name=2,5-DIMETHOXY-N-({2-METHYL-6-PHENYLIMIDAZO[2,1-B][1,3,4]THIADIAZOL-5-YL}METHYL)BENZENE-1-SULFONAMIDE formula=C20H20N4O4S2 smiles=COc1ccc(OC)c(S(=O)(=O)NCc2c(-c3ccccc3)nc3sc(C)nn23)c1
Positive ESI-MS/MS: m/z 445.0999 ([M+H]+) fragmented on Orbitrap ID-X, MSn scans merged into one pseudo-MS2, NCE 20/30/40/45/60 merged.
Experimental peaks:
|m/z|intensity|
|---|---|
|116.049|9|
|117.057|20|
|128.049|18|
|129.057|16|
|146.060|14|
|148.021|7|
|187.032|57|
|202.043|11|
|216.059|29|
|228.059|100|
|243.070|17|
|445.099|37|
